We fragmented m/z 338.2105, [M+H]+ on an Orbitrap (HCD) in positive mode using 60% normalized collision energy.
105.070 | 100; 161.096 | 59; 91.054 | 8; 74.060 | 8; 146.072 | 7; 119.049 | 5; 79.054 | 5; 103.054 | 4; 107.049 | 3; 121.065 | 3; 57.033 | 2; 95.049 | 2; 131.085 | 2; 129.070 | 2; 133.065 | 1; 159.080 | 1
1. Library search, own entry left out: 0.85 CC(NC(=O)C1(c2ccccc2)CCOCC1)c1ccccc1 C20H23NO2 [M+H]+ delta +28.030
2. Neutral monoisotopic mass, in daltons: 337.2042
3. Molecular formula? C22H27NO2
4. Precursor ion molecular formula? C22H28NO2+
5. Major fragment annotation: 161.096 C11H13O+, 146.072 C10H10O+, 119.049 C8H7O+, 105.070 C8H9+, 103.054 C8H7+, 91.054 C7H7+, 79.054 C6H7+, 74.060 C3H8NO+
6. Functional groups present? amide, methoxy, benzene ring
7. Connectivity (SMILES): c1ccccc1C(C)N(C(=O)CC)C1CCc2c(cccc2OC)C1
